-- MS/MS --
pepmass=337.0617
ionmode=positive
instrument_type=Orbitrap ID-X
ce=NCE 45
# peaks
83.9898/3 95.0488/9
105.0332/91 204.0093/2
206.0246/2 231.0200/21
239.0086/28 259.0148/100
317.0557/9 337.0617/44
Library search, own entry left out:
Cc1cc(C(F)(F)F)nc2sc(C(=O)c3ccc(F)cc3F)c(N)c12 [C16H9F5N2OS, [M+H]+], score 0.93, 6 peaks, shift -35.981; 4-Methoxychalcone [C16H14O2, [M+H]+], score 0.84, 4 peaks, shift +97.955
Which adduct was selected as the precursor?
[M+H]+
Formula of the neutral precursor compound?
C16H11F3N2OS
What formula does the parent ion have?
C16H12F3N2OS+
Connectivity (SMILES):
Cc1cc(C(F)(F)F)nc2sc(C(=O)c3ccccc3)c(N)c12
